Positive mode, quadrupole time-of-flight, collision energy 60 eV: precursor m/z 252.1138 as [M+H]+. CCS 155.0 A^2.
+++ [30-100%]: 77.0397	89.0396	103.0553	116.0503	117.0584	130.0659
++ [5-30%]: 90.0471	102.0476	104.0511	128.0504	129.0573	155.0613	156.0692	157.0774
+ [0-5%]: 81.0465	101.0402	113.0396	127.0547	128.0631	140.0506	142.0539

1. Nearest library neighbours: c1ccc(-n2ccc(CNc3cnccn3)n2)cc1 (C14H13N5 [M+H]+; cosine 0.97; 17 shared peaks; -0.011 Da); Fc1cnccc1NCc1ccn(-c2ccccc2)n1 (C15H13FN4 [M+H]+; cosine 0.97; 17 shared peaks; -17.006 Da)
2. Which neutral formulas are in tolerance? C15H13N3O (+2.6 ppm), C7H14F5N3O (+3.3 ppm), C14H18ClNO (-4.7 ppm), C7H17N5O3S (+5.2 ppm), C10H19FNO3P (-8.5 ppm); 12 CHNOPSFCl formulas within 10 ppm
3. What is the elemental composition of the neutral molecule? C15H13N3O
4. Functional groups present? benzene ring; pyridine; pyrazole
5. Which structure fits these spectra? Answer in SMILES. c1cccn(Cc2ccn(-c3ccccc3)n2)c1=O
